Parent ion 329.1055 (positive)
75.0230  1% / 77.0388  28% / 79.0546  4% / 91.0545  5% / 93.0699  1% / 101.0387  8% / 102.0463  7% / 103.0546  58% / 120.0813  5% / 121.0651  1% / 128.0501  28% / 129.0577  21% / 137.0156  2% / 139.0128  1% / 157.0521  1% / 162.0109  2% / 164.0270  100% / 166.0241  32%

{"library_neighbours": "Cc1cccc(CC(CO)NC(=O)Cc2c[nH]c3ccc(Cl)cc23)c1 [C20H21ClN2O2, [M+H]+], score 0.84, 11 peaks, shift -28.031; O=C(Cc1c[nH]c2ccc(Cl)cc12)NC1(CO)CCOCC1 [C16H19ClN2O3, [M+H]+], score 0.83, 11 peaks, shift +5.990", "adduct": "[M+H]+", "neutral_mass": "328.0979", "formula": "C18H17ClN2O2", "smiles": "O=C(Cc1c[nH]c2ccc(Cl)cc12)NC(CO)c1ccccc1", "instrument": "Bruker timsTOF Pro 2", "collision_energy": "60 eV", "ccs": "171.9"}
